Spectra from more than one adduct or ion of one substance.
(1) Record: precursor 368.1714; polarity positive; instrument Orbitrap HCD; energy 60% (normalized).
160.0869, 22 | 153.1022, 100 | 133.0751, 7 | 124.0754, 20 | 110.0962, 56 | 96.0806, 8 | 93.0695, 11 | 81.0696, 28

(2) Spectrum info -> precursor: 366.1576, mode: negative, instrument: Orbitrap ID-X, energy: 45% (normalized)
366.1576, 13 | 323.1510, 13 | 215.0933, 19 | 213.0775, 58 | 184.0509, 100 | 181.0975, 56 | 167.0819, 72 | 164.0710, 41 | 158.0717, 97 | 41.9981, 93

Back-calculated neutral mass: 367.1641 from 368.1714 as [M+H]+; 367.1649 from 366.1576 as [M-H]-.
1. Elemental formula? C19H21N5O3
2. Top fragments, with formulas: from the [M-H]- precursor, 213.0775 C11H9N4O-; 184.0509 C10H6N3O-; 167.0819 C8H11N2O2-; 158.0717 C9H8N3-; 41.9981 CNO-
3. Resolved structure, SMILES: O=C(CN1C(=O)NC2(CCCCC2)C1=O)Nc1cccc(-c2cn[nH]c2)c1
